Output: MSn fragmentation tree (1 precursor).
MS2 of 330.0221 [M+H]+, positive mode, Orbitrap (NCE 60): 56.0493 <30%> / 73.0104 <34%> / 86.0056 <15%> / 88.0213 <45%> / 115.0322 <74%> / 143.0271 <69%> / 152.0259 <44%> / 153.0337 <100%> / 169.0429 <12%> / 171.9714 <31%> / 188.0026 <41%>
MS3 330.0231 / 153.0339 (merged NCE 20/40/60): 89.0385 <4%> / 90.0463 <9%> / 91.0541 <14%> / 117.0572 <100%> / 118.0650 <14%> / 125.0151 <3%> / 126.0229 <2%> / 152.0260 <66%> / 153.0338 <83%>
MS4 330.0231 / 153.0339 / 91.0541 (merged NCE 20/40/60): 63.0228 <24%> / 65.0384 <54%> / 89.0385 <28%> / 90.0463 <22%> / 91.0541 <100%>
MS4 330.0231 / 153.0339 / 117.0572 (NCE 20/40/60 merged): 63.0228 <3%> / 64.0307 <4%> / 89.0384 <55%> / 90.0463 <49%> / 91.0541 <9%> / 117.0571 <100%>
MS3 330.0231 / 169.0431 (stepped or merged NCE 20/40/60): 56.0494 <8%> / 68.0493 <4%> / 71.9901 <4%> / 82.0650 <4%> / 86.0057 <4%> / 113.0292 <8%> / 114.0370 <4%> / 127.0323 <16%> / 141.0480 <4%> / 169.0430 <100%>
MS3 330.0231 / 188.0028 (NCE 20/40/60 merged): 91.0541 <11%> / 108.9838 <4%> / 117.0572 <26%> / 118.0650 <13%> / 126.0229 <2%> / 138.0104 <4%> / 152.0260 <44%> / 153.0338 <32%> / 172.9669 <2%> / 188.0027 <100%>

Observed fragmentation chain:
C13H14Cl2N3OS+, minus C6H5Cl2N gives C7H9N2OS+
C13H14Cl2N3OS+, minus C5H6N2OS gives C8H8Cl2N+
Formula: C13H13Cl2N3OS. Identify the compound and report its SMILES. O=C1CSC(N2CCN(c3ccc(Cl)c(Cl)c3)CC2)=N1.
